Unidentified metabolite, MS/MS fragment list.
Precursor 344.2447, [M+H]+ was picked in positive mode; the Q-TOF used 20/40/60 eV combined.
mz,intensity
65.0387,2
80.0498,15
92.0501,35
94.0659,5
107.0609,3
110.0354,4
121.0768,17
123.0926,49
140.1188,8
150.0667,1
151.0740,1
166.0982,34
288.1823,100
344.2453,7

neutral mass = 343.2372
precursor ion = C19H30N5O+
fragments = 288.1823 C15H22N5O+; 166.0982 C8H12N3O+; 123.0926 C7H11N2+; 121.0768 C7H9N2+; 92.0501 C6H6N+
neutral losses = C4H8 (butene) to 288.1823
formula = C19H29N5O
rdbe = 8
groups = urea; pyridine; pyrazole
smiles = n1c(C(C)(C)C)cc(NC(=O)N(C)Cc2ccncc2)n1C(C)(C)C
